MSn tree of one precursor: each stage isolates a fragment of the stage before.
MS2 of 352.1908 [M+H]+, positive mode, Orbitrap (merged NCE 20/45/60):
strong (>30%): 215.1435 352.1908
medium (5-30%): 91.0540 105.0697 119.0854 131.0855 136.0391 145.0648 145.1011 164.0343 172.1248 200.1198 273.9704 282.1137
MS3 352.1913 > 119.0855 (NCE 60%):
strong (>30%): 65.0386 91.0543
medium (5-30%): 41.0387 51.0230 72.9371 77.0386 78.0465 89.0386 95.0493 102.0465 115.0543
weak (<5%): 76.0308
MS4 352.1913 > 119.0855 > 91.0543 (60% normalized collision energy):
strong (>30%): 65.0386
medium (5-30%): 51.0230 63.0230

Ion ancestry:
C22H26NO3+ -(C13H15NO3)-> C9H11+ -(C2H4)-> C7H7+
1. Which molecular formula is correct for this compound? C22H25NO3
2. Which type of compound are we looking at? Benzenoids > Benzene and substituted derivatives > Anilides
3. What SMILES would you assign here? CC1(C)CCC(C)(C)c2cc(C(=O)Nc3ccc(C(=O)O)cc3)ccc21
